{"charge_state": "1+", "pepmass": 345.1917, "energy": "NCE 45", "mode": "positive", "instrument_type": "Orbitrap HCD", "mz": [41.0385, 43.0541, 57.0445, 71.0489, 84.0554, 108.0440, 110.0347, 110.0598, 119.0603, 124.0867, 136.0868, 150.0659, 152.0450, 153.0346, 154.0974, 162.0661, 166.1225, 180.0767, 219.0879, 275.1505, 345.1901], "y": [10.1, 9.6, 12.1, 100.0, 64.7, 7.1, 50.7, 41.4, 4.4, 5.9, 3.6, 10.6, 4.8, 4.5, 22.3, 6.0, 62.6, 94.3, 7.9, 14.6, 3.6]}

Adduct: [M+H]+
Formula: C18H24N4O3
Fragments: 180.0767 C8H10N3O2+; 166.1225 C10H16NO+; 110.0347 C4H4N3O+; 84.0554 C3H6N3+; 71.0489 C4H7O+
Groups: urea; benzene ring; pyrazole
Smiles: CCCCOc1ccc(NC(=O)Nc2cnn(C3CCOC3)c2)cc1
